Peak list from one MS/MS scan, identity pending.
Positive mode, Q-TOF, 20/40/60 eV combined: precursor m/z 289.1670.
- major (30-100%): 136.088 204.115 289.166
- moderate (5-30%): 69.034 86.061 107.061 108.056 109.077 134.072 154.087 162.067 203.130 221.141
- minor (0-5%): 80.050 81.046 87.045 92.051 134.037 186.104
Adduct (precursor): [M+H]+. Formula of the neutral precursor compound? C15H20N4O2. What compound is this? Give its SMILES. O=C(CCCNC(=O)C1CC1)Nc1cnc(C2CC2)nc1.
